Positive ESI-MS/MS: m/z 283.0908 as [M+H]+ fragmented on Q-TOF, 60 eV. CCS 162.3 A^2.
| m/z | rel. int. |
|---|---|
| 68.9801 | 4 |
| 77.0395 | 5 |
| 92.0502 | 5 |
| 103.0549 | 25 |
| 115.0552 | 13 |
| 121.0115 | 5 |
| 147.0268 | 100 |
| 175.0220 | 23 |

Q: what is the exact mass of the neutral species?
282.0827
What's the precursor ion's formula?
C16H15N2OS+
What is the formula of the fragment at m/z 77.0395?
C6H5+
Are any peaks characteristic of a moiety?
77.0395 = phenyl
Neutral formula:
C16H14N2OS
double_bond_equivalents:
11
Detected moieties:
amide; benzene ring; pyridine; thiophene
Canonical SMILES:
Cc1cccnc1NC(=O)c1sc2ccccc2c1C
